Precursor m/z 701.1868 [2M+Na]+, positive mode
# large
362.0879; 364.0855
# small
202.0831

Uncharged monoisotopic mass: 339.0986. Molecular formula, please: C15H18ClN3O4. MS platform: Bruker timsTOF Pro 2. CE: 20 eV. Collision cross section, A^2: 251.6.
